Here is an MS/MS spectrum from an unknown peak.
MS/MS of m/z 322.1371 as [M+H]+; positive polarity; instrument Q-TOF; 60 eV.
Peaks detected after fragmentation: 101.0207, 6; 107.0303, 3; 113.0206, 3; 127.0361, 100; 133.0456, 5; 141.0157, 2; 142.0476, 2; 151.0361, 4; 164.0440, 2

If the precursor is [M+H]+, then M = 322.1371 - 1.0073 = 321.1298 Da.
Neutral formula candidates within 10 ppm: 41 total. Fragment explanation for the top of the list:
C13H18F3N3O3 -0.6 ppm, 100%
C16H17F2N3O2 +2.9 ppm, 100%
C9H14F3N9O +7.7 ppm, 100%
C11H15F4N7 -8.4 ppm, 98%
C21H17F2N -9.6 ppm, 98%
Product-ion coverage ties C16H17F2N3O2 with C13H18F3N3O3; formula assigned as C16H17F2N3O2 (+2.9 ppm, RDBE 9).
Given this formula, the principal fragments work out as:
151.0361 C9H5F2+, loss of C7H13N3O2
127.0361 C7H5F2+, loss of C9H13N3O2
113.0206 C6H3F2+, loss of C10H15N3O2
Cleavage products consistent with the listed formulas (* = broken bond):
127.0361 *C(*)c1ccc(F)c(F)c1
113.0206 *c1ccc(F)c(F)c1
Here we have N-[(5-cyclopropyl-1,2,4-oxadiazol-3-yl)methyl]-2-(3,4-difluorophenyl)oxolan-3-amine, C16H17F2N3O2, whose SMILES is Fc1ccc(C2OCCC2NCc2noc(C3CC3)n2)cc1F.
